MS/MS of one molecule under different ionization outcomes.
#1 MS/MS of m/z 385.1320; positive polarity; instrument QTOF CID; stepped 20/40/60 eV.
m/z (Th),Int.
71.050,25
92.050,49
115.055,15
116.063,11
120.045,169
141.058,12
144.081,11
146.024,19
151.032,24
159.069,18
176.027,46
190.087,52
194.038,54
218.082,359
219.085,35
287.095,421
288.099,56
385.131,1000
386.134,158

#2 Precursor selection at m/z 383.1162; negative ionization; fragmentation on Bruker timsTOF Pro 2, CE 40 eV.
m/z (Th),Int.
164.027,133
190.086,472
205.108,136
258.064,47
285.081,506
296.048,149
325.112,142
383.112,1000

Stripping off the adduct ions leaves 384.1247 from 385.1320 as [M+H]+, 384.1235 from 383.1162 as [M-H]-.
Formula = C21H21ClN2O3
Fragments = from the [M-H]- precursor, 190.086 C11H12NO2-, 164.027 C9H7ClN-
Smiles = O=C(Nc1cccc(C(=O)N2CCc3cc(Cl)ccc3C2)c1)C1CCCO1
